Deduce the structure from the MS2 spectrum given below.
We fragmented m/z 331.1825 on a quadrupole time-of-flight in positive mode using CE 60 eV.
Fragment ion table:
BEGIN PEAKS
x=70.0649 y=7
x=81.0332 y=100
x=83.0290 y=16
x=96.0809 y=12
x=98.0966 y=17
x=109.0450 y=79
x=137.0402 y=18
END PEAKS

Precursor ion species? [M+H]+
Computed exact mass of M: 330.1744
Any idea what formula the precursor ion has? C19H24FN2O2+
Exercise: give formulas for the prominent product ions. 137.0402 C8H6FO+, 109.0450 C7H6F+, 98.0966 C6H12N+, 96.0809 C6H10N+, 81.0332 C5H5O+
Fragment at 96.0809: C6H10N+
Which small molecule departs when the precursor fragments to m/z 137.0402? C11H18N2O
Are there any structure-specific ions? 109.0450 = fluorobenzyl
Molecular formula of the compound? C19H23FN2O2
RDBE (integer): 9
Functional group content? amide; tertiary amine; benzene ring; piperidine; furan; aryl fluoride
Structure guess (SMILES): CN1CCC(N(Cc2ccco2)C(=O)c2cc(F)ccc2C)CC1
